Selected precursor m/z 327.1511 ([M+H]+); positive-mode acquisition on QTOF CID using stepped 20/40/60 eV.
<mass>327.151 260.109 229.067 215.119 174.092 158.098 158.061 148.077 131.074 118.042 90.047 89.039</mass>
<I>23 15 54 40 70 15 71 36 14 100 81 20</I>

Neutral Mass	326.1431
Formula	C19H19FN2O2
Groups	amide; nitrile; benzene ring; aryl fluoride
Smiles	CC(CC#N)N(C)C(=O)c1cccc(COc2cccc(F)c2)c1
